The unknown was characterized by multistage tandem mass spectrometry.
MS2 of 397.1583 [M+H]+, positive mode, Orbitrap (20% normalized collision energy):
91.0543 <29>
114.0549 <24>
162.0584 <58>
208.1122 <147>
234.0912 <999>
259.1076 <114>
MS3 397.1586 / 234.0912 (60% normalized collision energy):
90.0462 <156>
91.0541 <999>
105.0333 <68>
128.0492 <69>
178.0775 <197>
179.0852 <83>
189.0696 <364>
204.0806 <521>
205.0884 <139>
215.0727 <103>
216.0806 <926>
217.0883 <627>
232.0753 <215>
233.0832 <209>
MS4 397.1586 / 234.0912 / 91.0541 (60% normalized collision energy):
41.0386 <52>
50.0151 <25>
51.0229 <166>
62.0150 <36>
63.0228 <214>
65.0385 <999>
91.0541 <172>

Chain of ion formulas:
C22H25N2O3S+, minus C6H13NO2S gives C16H12NO+, minus C9H5NO gives C7H7+
Q: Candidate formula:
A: C22H24N2O3S
Q: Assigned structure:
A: COC(=O)C(CCSC)NC(=O)c1cc2ccccc2n1Cc1ccccc1
